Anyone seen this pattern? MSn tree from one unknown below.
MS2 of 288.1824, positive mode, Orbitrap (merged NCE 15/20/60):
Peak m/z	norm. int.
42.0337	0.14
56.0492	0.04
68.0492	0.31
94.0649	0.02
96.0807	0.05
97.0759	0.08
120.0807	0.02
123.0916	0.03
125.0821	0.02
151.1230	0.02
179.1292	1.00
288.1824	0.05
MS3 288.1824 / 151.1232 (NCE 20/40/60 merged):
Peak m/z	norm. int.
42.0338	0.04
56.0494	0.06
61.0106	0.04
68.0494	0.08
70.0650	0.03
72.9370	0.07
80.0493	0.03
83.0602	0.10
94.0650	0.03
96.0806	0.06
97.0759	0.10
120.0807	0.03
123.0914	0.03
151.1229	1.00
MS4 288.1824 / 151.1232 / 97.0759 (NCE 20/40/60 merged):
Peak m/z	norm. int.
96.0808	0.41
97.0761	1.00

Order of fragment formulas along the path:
C15H22N5O+, minus C6H7N3O gives C9H15N2+, minus C4H6 gives C5H9N2+
1. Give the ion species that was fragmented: [M+H]+
2. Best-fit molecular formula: C15H21N5O
3. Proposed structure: c1(C)cccnc1OC1CCN(Cc2cn(C)nn2)CC1
